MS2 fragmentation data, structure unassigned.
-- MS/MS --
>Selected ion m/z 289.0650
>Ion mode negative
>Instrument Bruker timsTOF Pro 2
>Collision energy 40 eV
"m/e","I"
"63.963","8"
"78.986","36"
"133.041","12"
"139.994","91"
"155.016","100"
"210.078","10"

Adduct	[M-H]-
Formula	C14H14N2O3S
Smiles	Cc1cccc(NC(=O)c2ccc(S(C)(=O)=O)cc2)n1
Name	4-methanesulfonyl-N-(6-methylpyridin-2-yl)benzamide
